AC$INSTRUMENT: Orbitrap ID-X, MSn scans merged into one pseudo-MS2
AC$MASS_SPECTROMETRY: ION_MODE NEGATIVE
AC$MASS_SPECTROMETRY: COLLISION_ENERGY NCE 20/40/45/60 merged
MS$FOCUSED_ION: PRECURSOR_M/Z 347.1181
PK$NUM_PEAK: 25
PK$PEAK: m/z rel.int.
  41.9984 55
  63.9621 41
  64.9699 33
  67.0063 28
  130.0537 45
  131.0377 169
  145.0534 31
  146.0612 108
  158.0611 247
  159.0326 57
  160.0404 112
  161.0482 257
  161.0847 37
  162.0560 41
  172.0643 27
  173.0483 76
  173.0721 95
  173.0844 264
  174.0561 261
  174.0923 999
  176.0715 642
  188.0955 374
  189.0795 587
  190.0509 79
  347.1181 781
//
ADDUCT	[M-H]-
FORMULA	C16H20N4O3S
SMILES	Cn1ccc(CNS(=O)(=O)c2ccc3c(c2)C(C)(C)CC(=O)N3)n1
